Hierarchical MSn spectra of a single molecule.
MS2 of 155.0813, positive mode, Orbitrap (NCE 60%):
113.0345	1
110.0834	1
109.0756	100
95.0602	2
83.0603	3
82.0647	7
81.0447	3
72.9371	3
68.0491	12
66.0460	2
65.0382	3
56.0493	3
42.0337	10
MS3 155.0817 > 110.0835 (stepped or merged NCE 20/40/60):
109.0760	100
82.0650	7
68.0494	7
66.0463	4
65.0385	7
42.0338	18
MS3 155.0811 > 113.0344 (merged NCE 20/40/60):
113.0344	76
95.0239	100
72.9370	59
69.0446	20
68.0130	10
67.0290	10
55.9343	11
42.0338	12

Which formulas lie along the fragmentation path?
C7H11N2O2+ -(CHO2)-> C6H10N2+
C7H11N2O2+ -(C3H6)-> C4H5N2O2+
1. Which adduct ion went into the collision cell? [M+H]+
2. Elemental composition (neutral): C7H10N2O2
3. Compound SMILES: Cc1cc(CC(=O)O)n(C)n1
